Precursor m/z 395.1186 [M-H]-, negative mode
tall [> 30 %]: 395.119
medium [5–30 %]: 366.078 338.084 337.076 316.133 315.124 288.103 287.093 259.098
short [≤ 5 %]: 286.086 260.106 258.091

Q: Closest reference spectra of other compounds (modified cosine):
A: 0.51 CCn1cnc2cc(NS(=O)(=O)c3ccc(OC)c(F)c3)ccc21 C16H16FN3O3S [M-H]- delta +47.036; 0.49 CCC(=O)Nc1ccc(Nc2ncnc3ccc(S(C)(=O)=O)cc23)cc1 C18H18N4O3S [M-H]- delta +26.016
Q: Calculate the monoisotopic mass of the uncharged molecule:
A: 396.1256
Q: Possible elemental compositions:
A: C20H20N4O3S (+0.7 ppm), C17H21FN4O4S (-2.2 ppm), C14H23Cl2FN6O2 (+3.8 ppm); 169 CHNOPSFCl formulas within 10 ppm
Q: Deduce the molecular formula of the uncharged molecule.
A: C20H20N4O3S
Q: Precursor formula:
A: C20H19N4O3S-
Q: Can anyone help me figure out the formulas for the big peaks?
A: 337.076 C17H13N4O2S-, 316.133 C19H16N4O-, 315.124 C19H15N4O-
Q: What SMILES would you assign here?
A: CCN1C(=O)CCc2cc(Nc3ncnc4ccc(S(C)(=O)=O)cc34)ccc21
Q: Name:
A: 1-ethyl-6-[(6-methanesulfonylquinazolin-4-yl)amino]-1,2,3,4-tetrahydroquinolin-2-one
Q: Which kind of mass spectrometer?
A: Bruker timsTOF Pro 2
Q: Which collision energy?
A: stepped 20/40/60 eV
Q: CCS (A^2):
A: 203.4
